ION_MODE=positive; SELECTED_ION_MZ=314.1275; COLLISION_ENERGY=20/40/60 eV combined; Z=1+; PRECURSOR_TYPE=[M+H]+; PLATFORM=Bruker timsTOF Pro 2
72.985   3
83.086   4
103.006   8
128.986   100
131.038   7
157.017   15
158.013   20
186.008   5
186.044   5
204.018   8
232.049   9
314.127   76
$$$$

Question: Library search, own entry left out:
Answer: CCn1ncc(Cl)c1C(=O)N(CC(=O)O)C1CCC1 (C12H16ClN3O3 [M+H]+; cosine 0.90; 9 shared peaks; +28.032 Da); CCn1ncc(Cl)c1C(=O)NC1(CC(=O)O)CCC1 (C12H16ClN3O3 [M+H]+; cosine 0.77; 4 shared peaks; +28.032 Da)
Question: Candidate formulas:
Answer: C14H20ClN3O3 (+2.9 ppm), C20H15N3O (-4.1 ppm), C12H24FNO3S2 (+6.6 ppm), C8H18F2N7O2P (-8.1 ppm); 38 CHNOPSFCl formulas within 10 ppm
Question: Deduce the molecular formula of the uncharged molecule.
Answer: C14H20ClN3O3
Question: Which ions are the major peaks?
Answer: 232.049 C8H11ClN3O3+; 186.044 C7H9ClN3O+; 186.008 C6H5ClN3O2+; 158.013 C5H5ClN3O+; 157.017 C6H6ClN2O+; 131.038 C5H8ClN2+; 128.986 C4H2ClN2O+; 103.006 C3H4ClN2+
Question: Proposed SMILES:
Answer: CCn1ncc(Cl)c1C(=O)N(CC(=O)O)C1CCCCC1
